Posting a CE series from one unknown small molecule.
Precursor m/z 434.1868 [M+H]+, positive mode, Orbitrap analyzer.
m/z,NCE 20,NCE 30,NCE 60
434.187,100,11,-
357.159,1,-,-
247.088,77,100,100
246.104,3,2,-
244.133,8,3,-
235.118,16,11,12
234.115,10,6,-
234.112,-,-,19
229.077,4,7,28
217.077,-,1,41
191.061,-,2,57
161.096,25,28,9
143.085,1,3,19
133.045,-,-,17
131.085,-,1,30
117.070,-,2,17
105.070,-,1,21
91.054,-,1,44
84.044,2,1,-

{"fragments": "229.077 C13H10FN2O+, 217.077 C12H10FN2O+, 191.061 C10H8FN2O+, 161.096 C11H13O+, 143.085 C11H11+, 131.085 C10H11+, 117.070 C9H9+, 105.070 C8H9+", "formula": "C25H24FN3O3", "smiles": "O=C(N1CC(n2nc(-c3cccc(F)c3)ccc2=O)C1)C1(c2ccccc2)CCOCC1"}
